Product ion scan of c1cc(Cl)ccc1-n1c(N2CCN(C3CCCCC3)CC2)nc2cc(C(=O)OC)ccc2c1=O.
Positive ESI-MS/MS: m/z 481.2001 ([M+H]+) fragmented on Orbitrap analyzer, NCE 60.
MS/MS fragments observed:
356.080,100 = C18H15ClN3O3+ / 313.038,21 = C16H10ClN2O3+ / 70.065,17 = C4H8N+ / 55.054,14 = C4H7+ / 382.095,8 = C20H17ClN3O3+ / 83.085,5 = C6H11+ / 204.066,3 / 85.076,2 = C4H9N2+.
